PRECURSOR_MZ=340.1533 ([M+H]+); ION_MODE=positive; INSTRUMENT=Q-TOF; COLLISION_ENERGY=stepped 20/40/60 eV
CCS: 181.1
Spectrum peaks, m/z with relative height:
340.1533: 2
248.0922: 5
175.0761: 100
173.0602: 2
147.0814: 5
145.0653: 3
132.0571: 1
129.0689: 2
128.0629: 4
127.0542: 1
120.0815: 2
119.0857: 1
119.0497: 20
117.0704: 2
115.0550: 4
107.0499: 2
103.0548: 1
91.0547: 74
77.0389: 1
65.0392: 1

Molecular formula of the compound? C20H21NO4. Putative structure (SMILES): O=C(O)CN(Cc1ccccc1)C(=O)c1cccc(C2CCOC2)c1. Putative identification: 2-{N-benzyl-1-[3-(oxolan-3-yl)phenyl]formamido}acetic acid.
